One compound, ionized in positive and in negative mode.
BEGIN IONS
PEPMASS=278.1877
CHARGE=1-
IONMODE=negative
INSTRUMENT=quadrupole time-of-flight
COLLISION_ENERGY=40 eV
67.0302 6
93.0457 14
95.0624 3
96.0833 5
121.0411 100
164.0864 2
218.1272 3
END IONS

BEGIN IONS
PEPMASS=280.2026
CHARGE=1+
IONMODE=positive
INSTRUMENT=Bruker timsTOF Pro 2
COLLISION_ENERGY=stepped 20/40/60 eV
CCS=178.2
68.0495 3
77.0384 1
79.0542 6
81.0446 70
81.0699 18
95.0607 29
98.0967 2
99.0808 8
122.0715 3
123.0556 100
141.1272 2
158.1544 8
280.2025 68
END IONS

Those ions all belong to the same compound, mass 279.1950 from 278.1877 as [M-H]-, 279.1953 from 280.2026 as [M+H]+.
1. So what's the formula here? C15H25N3O2
2. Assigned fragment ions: from the [M+H]+ precursor, 158.1544 C9H20NO+; 123.0556 C6H7N2O+; 95.0607 C5H7N2+; 81.0699 C6H9+; 81.0446 C4H5N2+
3. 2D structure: CC(C)OC1CC(NC(=O)CCc2c[nH]cn2)C1(C)C
